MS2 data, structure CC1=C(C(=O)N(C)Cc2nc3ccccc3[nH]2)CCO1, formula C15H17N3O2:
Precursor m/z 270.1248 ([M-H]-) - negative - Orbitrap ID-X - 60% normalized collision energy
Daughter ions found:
72.0086 10
83.0497 49
105.0704 16
117.0453 100
130.0530 98
160.0874 91
162.0429 7
176.0710 28
